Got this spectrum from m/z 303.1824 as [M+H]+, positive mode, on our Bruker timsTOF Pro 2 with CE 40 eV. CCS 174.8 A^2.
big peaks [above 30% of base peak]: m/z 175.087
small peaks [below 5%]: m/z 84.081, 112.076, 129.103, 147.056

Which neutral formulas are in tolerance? C11H25F3N4S (-0.3 ppm), C14H27N2O3P (-2.7 ppm), C16H22N4O2 (+2.8 ppm), C13H26ClF3N2 (+4.8 ppm), C11H20F2N8 (-9.2 ppm); 17 CHNOPSFCl formulas within 10 ppm
Proposed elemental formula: C16H22N4O2
Write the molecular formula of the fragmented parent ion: C16H23N4O2+
Exercise: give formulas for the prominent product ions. 175.087 C10H11N2O+; 112.076 C6H10NO+
What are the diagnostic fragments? 84.081 = tetrahydropyridinium (piperidine type)
Deduced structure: NC(=O)C1CCCN(C(=O)Nc2cnc3c(c2)CCCC3)C1
